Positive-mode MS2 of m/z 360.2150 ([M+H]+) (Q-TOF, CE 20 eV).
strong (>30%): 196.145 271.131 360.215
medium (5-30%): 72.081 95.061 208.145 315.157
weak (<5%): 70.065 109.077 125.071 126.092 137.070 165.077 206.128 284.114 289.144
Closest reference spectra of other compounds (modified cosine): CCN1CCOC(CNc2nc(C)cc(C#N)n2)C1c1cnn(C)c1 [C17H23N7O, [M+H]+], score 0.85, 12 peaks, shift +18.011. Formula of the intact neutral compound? C17H25N7O2. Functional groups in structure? amide; tertiary amine; morpholine; pyrazole. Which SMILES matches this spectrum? CCN1CCOC(CNc2ccc(C(=O)NC)nn2)C1c1cnn(C)c1.
